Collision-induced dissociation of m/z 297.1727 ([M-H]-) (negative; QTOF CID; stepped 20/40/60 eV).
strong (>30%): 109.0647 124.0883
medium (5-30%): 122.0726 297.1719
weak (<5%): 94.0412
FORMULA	C17H22N4O
GROUPS	urea; benzene ring; pyrazole
SMILES	CCc1cc(NC(=O)NC2(C)Cc3ccccc3C2)n(C)n1
